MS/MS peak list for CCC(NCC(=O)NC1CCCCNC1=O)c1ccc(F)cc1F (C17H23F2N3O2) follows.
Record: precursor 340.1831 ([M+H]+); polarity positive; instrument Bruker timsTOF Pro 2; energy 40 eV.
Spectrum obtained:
major (above 30% of base peak): 127.036 [C7H5F2+] 129.103 [C6H13N2O+] | moderate (5-30%): 84.082 [C5H10N+] 155.067 [C9H9F2+] | minor (below 5%): 139.088
